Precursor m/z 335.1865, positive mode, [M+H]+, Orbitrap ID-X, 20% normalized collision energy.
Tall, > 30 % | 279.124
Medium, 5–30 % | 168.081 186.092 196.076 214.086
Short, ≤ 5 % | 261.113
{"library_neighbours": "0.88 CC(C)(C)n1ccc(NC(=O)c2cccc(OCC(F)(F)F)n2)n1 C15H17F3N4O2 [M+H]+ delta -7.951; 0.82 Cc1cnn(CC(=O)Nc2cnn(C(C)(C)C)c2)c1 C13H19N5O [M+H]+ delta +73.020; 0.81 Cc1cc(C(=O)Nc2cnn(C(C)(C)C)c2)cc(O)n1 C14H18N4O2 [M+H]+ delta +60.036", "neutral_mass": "334.1794", "formula": "C20H22N4O", "fragments": "279.124 C16H15N4O+, 196.076 C13H10NO+, 168.081 C12H10N+", "neutral_losses": "C4H8 (butene) to 279.124", "groups": "amide; benzene ring; pyridine; pyrazole", "smiles": "CC(C)(C)n1nccc1NC(=O)c1nc2ccccc2cc1C1CC1"}
